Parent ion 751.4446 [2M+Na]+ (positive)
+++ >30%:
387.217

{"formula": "C19H29FN4O2", "precursor_ion": "C38H58F2N8NaO4+", "instrument": "Bruker timsTOF Pro 2", "collision_energy": "40 eV", "ccs": "263.1"}
